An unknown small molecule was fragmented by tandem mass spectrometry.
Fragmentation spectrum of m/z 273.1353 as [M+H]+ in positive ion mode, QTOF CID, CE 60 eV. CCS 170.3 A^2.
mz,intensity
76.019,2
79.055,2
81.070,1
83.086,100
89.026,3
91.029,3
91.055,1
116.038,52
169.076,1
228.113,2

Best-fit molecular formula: C14H16N4O2
Groups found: amide, pyridine
So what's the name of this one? 5-(5-cyclohexyl-1,2,4-oxadiazol-3-yl)pyridine-2-carboxamide
What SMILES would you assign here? C1CCCCC1c1nc(-c2ccc(C(N)=O)nc2)no1
